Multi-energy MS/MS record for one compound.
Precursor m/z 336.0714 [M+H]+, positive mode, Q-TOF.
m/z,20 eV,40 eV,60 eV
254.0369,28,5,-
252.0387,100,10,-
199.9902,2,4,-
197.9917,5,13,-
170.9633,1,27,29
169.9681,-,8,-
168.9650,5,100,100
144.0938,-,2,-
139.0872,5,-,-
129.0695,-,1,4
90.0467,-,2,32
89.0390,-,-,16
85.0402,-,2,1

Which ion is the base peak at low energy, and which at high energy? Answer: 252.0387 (C12H15BrN+) and 168.9650 (C7H6Br+), respectively.
{"fragments": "252.0387 C12H15BrN+; 197.9917 C8H9BrN+; 168.9650 C7H6Br+; 90.0467 C7H6+; 89.0390 C7H5+", "formula": "C15H18BrN3O", "smiles": "Cc1nnc(CN(Cc2cccc(Br)c2)CC2CC2)o1"}
